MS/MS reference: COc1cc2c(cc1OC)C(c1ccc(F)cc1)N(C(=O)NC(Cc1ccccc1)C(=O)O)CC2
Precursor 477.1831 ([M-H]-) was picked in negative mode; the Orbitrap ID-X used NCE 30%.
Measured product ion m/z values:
ion at 41.9979, 8 "CNO-"
ion at 147.0439, 52
ion at 190.0494, 100
